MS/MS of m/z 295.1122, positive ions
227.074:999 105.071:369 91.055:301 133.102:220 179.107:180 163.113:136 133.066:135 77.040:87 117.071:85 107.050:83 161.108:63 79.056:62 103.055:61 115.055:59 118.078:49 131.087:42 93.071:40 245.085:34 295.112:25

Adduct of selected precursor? [M+H]+. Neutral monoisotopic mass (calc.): 294.1038. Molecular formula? C14H18N2O3S. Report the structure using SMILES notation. COc1ccc(S(=O)(=O)n2cccn2)cc1C(C)(C)C. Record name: 1-(3-tert-butyl-4-methoxybenzenesulfonyl)-1H-pyrazole. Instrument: Bruker timsTOF Pro 2. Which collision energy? 20/40/60 eV combined. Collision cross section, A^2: 167.6.
